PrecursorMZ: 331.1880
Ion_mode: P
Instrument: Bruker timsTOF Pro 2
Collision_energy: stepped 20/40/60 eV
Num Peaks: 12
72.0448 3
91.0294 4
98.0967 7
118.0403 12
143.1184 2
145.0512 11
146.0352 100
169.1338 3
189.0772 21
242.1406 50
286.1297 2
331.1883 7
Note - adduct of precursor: [M+H]+
Q: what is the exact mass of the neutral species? 330.1804
PRECURSOR_FORMULA: C16H23N6O2+
Can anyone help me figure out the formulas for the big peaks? 242.1406 C13H16N5+, 189.0772 C9H9N4O+, 146.0352 C7H4N3O+, 145.0512 C7H5N4+, 118.0403 C6H4N3+
Fragment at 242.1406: C13H16N5+
Determine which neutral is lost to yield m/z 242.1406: C3H7NO2
Give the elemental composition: C16H22N6O2
In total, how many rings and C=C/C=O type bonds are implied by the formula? 9
Groups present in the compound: amide; urea; piperazine; pyrazole; pyrimidine
Structure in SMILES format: CN(C)C(=O)N1CCN(C(=O)c2cnn3cccnc23)C(C)(C)C1
Name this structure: N,N,3,3-tetramethyl-4-{pyrazolo[1,5-a]pyrimidine-3-carbonyl}piperazine-1-carboxamide
